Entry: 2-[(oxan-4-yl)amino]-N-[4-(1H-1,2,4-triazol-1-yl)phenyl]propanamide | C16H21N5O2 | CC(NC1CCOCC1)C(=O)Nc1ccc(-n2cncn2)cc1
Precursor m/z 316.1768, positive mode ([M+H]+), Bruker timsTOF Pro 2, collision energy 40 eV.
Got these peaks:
67.055 17
84.081 100
85.065 15
98.098 4
128.108 82
134.072 6
161.083 37
173.083 91
187.102 2
189.079 6
